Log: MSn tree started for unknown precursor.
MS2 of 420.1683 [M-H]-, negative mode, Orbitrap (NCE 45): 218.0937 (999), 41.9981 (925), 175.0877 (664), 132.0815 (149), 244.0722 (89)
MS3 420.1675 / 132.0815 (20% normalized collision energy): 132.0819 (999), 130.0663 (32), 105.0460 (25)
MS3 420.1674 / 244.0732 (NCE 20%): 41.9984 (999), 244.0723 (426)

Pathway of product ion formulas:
C22H22N5O4-, minus C13H12N4O4 gives C9H10N-
C22H22N5O4-, minus C10H12N2O gives C12H10N3O3-
Question: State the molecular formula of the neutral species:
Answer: C22H23N5O4
Question: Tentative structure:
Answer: CC1(c2ccc(CNC(=O)Nc3ccc(N4CCCC4=O)cc3)cc2)NC(=O)NC1=O
